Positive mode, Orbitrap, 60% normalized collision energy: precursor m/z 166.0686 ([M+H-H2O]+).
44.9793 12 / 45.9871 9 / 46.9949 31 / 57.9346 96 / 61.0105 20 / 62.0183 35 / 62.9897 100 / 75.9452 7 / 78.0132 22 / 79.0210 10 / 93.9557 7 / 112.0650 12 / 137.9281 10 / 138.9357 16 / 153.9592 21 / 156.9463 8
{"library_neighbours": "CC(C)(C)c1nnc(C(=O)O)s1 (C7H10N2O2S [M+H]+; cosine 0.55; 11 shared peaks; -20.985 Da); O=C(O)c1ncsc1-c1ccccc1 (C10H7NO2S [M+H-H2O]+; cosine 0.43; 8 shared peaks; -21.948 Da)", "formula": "C9H13NOS", "name": "Ulotaront", "smiles": "C1COC(CNC)c2sccc21"}
